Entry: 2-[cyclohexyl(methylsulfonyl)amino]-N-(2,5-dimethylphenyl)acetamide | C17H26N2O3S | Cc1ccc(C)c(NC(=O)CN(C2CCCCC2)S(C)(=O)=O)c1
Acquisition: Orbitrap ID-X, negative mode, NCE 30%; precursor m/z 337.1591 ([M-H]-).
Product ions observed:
[63.9618:62] = O2S-|[78.9852:512] = CH3O2S-|[120.0812:29] = C8H10N-|[152.1072:41]|[216.0688:300] = C9H14NO3S-|[259.1803:1000] = C16H23N2O-
